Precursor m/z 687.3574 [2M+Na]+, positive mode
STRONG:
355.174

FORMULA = C17H24N4O3
PRECURSOR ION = C34H48N8NaO6+
INSTRUMENT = Bruker timsTOF Pro 2
COLLISION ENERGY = 40 eV
CCS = 258.4
